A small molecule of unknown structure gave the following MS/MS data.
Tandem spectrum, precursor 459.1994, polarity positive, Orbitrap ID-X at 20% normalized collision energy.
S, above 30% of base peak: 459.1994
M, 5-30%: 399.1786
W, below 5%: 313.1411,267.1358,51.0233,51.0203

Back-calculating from [M+Na]+, 459.1994 - 22.9892 yields a neutral mass of 436.2102 Da.
72 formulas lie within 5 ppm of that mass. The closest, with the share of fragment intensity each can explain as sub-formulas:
C18H29N8O3P +0.4 ppm, 100%
C23H32O8 +1.1 ppm, 100%
C24H28N4O4 -2.0 ppm, 100%
Result: C23H32O8 (+1.1 ppm, RDBE 8). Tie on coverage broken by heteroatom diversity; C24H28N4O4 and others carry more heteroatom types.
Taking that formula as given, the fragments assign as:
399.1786 C21H28NaO6+, loss of acetic acid (C2H4O2)
313.1411 C17H22NaO4+, loss of C6H10O4
267.1358 C16H20NaO2+, loss of C7H12O6
Biosynthetic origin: Terpenoids / Sesquiterpenoids
Spectrum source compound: C=C1C(=O)OC2CC(COC(=O)C(C)C)=C(C(C)CCCOC(C)=O)C(OC(C)=O)C12, C23H32O8.
